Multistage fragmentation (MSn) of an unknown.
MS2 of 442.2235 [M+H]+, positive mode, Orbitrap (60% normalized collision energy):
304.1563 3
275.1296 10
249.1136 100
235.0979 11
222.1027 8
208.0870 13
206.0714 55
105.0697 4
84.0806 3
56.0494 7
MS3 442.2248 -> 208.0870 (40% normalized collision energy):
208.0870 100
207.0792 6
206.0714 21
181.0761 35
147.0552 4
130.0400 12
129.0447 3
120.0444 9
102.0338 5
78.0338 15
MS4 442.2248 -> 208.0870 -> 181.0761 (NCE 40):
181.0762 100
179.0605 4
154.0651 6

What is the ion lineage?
C26H28N5O2+ -(C13H18N2O2)-> C13H10N3+ -(CHN)-> C12H9N2+
- Formula: C26H27N5O2
- Output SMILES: C1CN(c2nc(-c3cccnc3)nc3ccccc23)CCN1CC(O)COc1ccccc1
